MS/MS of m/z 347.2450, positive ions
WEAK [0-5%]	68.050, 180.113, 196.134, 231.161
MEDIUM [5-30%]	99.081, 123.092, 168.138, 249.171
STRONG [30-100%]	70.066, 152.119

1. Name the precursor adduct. [M+H]+
2. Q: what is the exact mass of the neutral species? 346.2369
3. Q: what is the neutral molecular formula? C19H30N4O2
4. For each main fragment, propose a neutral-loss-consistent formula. 168.138 C10H18NO+, 152.119 C8H14N3+, 70.066 C4H8N+
5. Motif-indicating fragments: 70.066 = pyrrolinium (proline/pyrrolidine immonium)
6. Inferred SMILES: Cn1ccnc1C1CCN(C(=O)C2CCCN2C(=O)CC(C)(C)C)C1
7. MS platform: Bruker timsTOF Pro 2
8. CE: 40 eV
9. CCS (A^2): 183.2
